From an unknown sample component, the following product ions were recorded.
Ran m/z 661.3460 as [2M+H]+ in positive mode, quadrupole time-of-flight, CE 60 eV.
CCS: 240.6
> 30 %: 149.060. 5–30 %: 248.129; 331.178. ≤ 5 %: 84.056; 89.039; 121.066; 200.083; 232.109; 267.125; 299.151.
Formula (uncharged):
C17H22N4O3
Predicted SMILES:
COCc1cccc(C(=O)N2CC(OC)CC2c2nncn2C)c1
